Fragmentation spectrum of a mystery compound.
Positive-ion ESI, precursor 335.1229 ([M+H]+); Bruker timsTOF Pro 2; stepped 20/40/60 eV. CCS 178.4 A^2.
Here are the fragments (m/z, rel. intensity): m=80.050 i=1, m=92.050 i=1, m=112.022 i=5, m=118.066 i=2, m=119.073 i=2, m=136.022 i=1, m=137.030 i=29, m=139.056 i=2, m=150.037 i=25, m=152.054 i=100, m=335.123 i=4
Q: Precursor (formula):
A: C17H20FN2O2S+
Q: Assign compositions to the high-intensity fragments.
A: 150.037 C8H8NS+, 137.030 C7H7NS+, 112.022 C5H6NS+
Q: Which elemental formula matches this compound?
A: C17H19FN2O2S
Q: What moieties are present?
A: amide; methoxy; benzene ring; thiazole; aryl fluoride
Q: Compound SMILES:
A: COc1ccc(CC(=O)NC(c2nc(C)cs2)C2CC2)cc1F
